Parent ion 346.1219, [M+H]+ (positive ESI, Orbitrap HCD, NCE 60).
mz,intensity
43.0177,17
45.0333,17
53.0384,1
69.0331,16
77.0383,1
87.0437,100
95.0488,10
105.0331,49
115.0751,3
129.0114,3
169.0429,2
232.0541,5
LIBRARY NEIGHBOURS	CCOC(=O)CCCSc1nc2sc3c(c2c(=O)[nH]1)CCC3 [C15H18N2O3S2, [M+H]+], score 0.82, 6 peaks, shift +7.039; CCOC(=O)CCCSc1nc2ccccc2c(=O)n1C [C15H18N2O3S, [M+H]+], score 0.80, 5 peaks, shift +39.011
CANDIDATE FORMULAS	C17H19N3O3S (-0.3 ppm), C14H17F2N3O5 (+2.9 ppm), C11H22Cl2FN5O2 (+3.4 ppm); 37 CHNOPSFCl formulas within 5 ppm
FORMULA	C17H19N3O3S
DIAGNOSTIC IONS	105.0331 = benzoyl
SMILES	C(C)OC(=O)CCCSc1ccc(NC(=O)c2ccccc2)nn1
